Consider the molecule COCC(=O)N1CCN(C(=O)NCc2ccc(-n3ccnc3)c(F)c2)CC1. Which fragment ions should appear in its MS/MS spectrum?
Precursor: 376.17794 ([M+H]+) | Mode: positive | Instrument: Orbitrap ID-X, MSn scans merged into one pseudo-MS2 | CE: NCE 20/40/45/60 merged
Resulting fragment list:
strong (>30%): 176.07444 218.07249
medium (5-30%): 56.01310 125.07085 148.05562 156.06810 175.06667 376.17770
weak (<5%): 56.04942 75.02283 129.04462 155.06025
